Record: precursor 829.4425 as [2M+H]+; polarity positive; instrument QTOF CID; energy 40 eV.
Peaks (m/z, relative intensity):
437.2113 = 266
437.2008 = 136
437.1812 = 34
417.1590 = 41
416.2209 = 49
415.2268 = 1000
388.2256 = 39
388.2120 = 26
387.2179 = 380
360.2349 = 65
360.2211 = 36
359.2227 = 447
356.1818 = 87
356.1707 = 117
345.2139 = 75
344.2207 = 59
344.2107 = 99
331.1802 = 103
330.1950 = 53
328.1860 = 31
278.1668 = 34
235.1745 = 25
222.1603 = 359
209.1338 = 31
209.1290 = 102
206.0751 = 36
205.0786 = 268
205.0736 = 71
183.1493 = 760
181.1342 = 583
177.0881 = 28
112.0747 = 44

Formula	C21H27FN6O2
Smiles	Cc1nnnn1C(Cc1ccc(F)cc1)C(=O)N1CCC(C(=O)N2CCCC2)CC1
